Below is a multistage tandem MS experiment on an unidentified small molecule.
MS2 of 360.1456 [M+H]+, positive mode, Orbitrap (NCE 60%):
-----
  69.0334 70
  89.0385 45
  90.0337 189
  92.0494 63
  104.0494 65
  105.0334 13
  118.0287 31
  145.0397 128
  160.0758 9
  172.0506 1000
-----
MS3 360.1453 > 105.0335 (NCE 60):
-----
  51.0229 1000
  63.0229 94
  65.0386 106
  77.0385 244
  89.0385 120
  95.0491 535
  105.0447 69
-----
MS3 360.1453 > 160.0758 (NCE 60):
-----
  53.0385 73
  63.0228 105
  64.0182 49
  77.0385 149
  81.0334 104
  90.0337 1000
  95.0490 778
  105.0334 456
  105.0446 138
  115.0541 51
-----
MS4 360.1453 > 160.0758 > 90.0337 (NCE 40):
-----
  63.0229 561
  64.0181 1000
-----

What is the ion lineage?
C20H18N5O2+ -(C13H13N5O)-> C7H5O+
C20H18N5O2+ -(C10H8N4O)-> C10H10NO+ -(C4H6O)-> C6H4N+
{"formula": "C20H17N5O2", "smiles": "O=C(NCCc1coc(-c2ccccc2)n1)c1ccccc1-n1cncn1"}
